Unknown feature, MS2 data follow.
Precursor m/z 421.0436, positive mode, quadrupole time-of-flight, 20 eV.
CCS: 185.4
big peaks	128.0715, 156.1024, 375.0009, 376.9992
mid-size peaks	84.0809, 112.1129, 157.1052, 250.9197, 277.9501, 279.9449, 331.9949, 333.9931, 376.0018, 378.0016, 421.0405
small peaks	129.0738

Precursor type [M+H]+; M(neutral) = 421.0436 - 1.0073 = 420.0363 Da.
Allowing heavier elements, C15H21BrN2O5S fits at +2.1 ppm (RDBE 6).
Observed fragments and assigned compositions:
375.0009 C13H16BrN2O4S+, loss of ethanol (C2H6O)
331.9949 C12H15BrNO3S+, loss of C3H7NO2
277.9501 C8H9BrNO3S+, loss of C7H13NO2
156.1024 C8H14NO2+, loss of C7H8BrNO3S
128.0715 C6H10NO2+, loss of C9H12BrNO3S
112.1129 C7H14N+, loss of C8H8BrNO5S
84.0809 C5H10N+, loss of C10H12BrNO5S; tetrahydropyridinium (piperidine type)
Candidate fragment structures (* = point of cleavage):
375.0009 *C(=O)N1CCC(NS(=O)(=O)c2ccc(OC)c(Br)c2)CC1
331.9949 *CCC(CC*)NS(=O)(=O)c1ccc(OC)c(Br)c1
277.9501 *C(*)NS(=O)(=O)c1ccc(OC)c(Br)c1
156.1024 *C1CCN(C(=O)OCC)CC1
It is ethyl 4-(3-bromo-4-methoxybenzenesulfonamido)piperidine-1-carboxylate, C15H21BrN2O5S; SMILES string CCOC(=O)N1CCC(NS(=O)(=O)c2ccc(OC)c(Br)c2)CC1.
